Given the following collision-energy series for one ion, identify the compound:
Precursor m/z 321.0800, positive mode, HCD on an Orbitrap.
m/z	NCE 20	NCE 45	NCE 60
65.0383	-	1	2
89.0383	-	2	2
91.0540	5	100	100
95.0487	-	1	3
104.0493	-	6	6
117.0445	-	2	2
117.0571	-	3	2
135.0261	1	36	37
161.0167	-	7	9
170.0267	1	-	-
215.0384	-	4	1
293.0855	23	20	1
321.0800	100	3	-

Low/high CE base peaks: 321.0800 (C17H13N4OS+) / 91.0540 (C7H7+).
Question: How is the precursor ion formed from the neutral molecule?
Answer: [M+H]+
Question: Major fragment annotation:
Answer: 293.0855 C16H13N4S+; 91.0540 C7H7+
Question: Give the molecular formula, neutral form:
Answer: C17H12N4OS
Question: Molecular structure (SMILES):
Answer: O=c1c(-c2ccccc2)nnc2sc(Cc3ccccc3)nn12
